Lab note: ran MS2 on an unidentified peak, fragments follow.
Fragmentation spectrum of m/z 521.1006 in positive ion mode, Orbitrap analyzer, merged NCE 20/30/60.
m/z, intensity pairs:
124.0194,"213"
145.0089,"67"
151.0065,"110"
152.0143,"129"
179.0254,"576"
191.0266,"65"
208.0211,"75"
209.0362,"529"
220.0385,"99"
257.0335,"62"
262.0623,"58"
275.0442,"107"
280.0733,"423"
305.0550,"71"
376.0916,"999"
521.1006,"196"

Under [M+H]+, neutral M equals 521.1006 - 1.0073 = 520.0933 Da.
A 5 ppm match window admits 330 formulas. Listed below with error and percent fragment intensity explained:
C18H15F2N10O5P +0.1 ppm, 100%
C22H24F3O7PS +0.2 ppm, 100%
C26H21Cl2F3N2O2 +0.2 ppm, 100%
C19H15ClF2N10O4 -0.2 ppm, 100%
C21H18ClF5N4O4 -0.7 ppm, 100%
Fragment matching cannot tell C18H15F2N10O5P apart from C21H18ClF5N4O4; the correct formula is C21H18ClF5N4O4 (-0.7 ppm, RDBE 12).
Product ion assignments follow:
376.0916 C15H14F4N3O4+, loss of C6H5ClFN
262.0623 C12H9FN3O3+, loss of C9H10ClF4NO
220.0385 C9H6F4NO+, loss of C12H13ClFN3O3
Product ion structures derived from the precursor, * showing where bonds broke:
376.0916 *C(=O)c1cc(F)c(-n2nc(CO)n(CC)c2=O)cc1OC(C)C(F)(F)F
262.0623 *C(=O)c1cc(F)c(-n2nc(CO)n(CC)c2=O)cc1*
With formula C21H18ClF5N4O4, the structure that explains the spectrum is CCn1c(CO)nn(-c2cc(OC(C)C(F)(F)F)c(C(=O)Nc3c(F)cccc3Cl)cc2F)c1=O.
